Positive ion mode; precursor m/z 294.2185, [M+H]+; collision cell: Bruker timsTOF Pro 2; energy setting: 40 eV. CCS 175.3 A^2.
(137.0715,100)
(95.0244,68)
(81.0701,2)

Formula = C16H27N3O2
Fragments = 137.0715 C7H9N2O+, 95.0244 C4H3N2O+
Rdbe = 5
Smiles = CCCn1cc(C(=O)NCC2CCOC2C(C)(C)C)cn1
Name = N-{[(2S,3R)-2-tert-butyloxolan-3-yl]methyl}-1-propyl-1H-pyrazole-4-carboxamide
